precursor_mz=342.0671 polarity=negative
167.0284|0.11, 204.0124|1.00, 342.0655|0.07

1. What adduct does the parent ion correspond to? [M-H]-
2. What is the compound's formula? C15H13N5O3S
3. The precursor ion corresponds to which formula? C15H12N5O3S-
4. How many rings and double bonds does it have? 12
5. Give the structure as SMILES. Cc1c(NC(=O)c2cnc(-c3ccc4c(c3)OCO4)s2)nnn1C
6. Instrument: Bruker timsTOF Pro 2
7. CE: 20/40 eV combined
8. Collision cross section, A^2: 187.5
